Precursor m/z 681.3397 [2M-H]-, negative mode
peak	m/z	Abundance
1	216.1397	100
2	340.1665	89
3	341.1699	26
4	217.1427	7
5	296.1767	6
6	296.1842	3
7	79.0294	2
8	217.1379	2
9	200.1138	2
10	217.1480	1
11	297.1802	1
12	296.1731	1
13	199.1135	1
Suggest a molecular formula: C19H23N3O3
Main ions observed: 340.1665 C19H22N3O3-; 296.1767 C18H22N3O-; 216.1397 C14H18NO-
2D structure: O=C(O)Cn1ccc(NC(=O)CC2CCC(c3ccccc3)CC2)n1
Instrument: Bruker timsTOF Pro 2
Which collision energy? 40 eV
Collision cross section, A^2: 266.2
